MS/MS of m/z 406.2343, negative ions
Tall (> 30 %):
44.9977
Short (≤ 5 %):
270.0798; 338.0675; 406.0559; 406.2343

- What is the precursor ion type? [M+HCOO]-
- What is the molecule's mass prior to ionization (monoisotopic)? 361.2365
- Formula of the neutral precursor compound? C20H31N3O3
- Write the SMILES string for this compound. COc1cccc(CCCNC(=O)N2CCN(C(=O)C(C)(C)C)CC2)c1
- Which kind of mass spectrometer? Orbitrap ID-X
- Which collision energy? NCE 15%
